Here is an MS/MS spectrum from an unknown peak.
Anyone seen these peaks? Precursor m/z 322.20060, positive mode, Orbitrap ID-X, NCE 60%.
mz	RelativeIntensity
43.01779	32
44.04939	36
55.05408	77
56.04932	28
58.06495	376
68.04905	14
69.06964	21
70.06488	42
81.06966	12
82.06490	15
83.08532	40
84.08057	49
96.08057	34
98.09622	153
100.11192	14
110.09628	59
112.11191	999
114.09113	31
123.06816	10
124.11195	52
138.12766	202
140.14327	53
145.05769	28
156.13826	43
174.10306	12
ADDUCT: [M+H]+
NEUTRAL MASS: 321.1940
PRECURSOR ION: C18H28NO4+
FRAGMENTS: 138.12766 C9H16N+, 112.11191 C7H14N+, 58.06495 C3H8N+
FORMULA: C18H27NO4
RDBE: 6
GROUPS: ketone, alcohol, methoxy, tertiary amine, benzene ring
SMILES: COc1cc(C(C)=O)ccc1OCC(O)CN1CCCCCC1
